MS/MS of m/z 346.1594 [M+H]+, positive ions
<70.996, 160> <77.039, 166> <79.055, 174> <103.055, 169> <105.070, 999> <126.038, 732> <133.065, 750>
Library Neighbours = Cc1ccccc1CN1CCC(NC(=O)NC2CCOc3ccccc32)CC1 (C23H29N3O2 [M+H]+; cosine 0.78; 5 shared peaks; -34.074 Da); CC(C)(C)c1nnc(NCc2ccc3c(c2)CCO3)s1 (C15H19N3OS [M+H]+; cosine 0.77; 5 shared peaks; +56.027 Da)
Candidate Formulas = C13H18F3N7O (-1.1 ppm), C18H23N3O2S (+3.0 ppm), C17H25ClFNO3 (+4.1 ppm), C20H21F2NO2 (-5.5 ppm); 58 CHNOPSFCl formulas within 10 ppm
Formula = C18H23N3O2S
Fragments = 133.065 C9H9O+; 126.038 C6H8NS+; 105.070 C8H9+; 103.055 C8H7+; 77.039 C6H5+
Groups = amide, benzene ring, thiazole
Smiles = CCc1nc(CN(C)C(=O)CNC(=O)c2cc(C)cc(C)c2)cs1
Instrument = Bruker timsTOF Pro 2
Collision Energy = 60 eV
Ccs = 181.8
